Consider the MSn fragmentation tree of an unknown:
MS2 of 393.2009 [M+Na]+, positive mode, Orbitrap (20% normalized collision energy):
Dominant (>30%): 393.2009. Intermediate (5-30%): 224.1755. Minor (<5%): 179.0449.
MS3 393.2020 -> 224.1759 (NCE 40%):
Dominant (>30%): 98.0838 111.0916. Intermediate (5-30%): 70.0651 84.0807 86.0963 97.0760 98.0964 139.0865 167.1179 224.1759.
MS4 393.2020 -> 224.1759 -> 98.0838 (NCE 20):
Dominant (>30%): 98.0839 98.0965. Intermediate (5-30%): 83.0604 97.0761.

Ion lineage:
C19H26N6NaO2+ -(C7H4N3NaO)-> C12H22N3O+ -(C7H12NO)-> C5H10N2+
Question: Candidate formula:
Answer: C19H26N6O2
Question: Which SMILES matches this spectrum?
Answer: C(=O)(CN1CCN(Cc2nc(-c3ccccn3)no2)CC1)N1CCCCC1
